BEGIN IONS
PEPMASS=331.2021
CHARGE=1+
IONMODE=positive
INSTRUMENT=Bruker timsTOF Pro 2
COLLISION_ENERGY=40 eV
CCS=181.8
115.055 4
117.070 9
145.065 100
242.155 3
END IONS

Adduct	[M+H]+
Neutral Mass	330.1943
Formula	C19H26N2O3
Fragments	145.065 C10H9O+; 117.070 C9H9+; 115.055 C9H7+
Groups	carboxylic acid, amide, tertiary amine, benzene ring
Smiles	CN(CC(=O)O)C1CCCN(C(=O)c2ccc3c(c2)CCC3)CC1
Name	2-{[1-(2,3-dihydro-1H-indene-5-carbonyl)azepan-4-yl](methyl)amino}acetic acid
